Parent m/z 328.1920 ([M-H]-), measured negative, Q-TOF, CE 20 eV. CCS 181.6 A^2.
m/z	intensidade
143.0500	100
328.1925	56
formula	C20H27NO3
smiles	CCC(CC)(CCO)NC(=O)C(C)Oc1cccc2ccccc12
